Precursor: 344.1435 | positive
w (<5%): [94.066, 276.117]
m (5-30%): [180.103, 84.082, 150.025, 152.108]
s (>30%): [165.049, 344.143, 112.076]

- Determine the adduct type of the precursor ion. [M+H]+
- Assigned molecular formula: C18H21N3O2S
- Fragment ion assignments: 180.103 C10H14NO2+, 165.049 C8H9N2S+, 150.025 C7H6N2S+, 112.076 C6H10NO+, 84.082 C5H10N+
- Which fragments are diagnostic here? 84.082 = tetrahydropyridinium (piperidine type)
- Proposed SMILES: Cn1c(=NC(=O)C2CCN(C(=O)C3CC3)CC2)sc2ccccc21
- MS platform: Bruker timsTOF Pro 2
- Energy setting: stepped 20/40/60 eV
- CCS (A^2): 170.8
